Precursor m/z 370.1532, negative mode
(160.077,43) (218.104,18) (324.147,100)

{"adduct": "[M+HCOO]-", "formula": "C17H19N5O2", "neutral_losses": "CH2O2 (formic acid from the adduct) to 324.147", "groups": "urea, benzene ring, furan", "smiles": "CC(NC(=O)NCc1nnc2n1CCC2)c1cc2ccccc2o1", "instrument": "Bruker timsTOF Pro 2", "collision_energy": "20 eV", "ccs": "192.0"}
